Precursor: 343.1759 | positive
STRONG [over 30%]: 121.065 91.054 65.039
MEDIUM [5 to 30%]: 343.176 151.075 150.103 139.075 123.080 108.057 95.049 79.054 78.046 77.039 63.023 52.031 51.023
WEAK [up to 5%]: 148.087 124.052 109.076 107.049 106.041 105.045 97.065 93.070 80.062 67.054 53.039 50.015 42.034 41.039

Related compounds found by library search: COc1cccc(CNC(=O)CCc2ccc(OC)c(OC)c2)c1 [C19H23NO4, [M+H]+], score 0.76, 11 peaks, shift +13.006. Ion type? [M+H]+. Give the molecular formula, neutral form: C18H22N4O3. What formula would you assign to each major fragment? 121.065 C8H9O+; 91.054 C7H7+; 78.046 C6H6+. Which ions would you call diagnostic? 91.054 = benzyl/tropylium, 77.039 = phenyl. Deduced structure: COc1ccc(OC)c(CNC(=O)c2ccnc(N3CCCC3)n2)c1. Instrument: Orbitrap ID-X, MSn scans merged into one pseudo-MS2. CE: NCE 20/30/40/60 merged.
